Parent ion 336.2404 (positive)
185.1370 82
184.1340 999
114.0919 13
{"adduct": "[M+H]+", "formula": "C17H29N5O2", "groups": "tertiary amine, morpholine", "smiles": "CC(c1nnnn1C1CCCCC1)N1CCOC(C2CCCO2)C1", "instrument": "Bruker timsTOF Pro 2", "collision_energy": "20 eV"}
